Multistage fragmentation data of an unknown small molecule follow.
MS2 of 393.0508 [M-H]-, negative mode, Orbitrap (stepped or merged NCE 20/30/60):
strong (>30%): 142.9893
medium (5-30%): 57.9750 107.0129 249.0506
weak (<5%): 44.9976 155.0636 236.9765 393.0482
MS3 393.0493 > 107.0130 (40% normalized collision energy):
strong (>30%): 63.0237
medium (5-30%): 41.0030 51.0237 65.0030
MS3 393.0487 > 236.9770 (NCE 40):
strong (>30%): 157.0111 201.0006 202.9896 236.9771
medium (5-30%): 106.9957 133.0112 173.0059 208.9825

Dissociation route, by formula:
C18H18ClN2O2S2- -(C12H15ClN2S2)-> C6H3O2-
C18H18ClN2O2S2- -(C7H12N2S)-> C11H6ClO2S-
What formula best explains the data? C18H19ClN2O2S2. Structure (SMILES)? CC1(C)CC2(CC(c3cccs3)c3cc(Cl)c(O)cc3O2)NC(=S)N1.
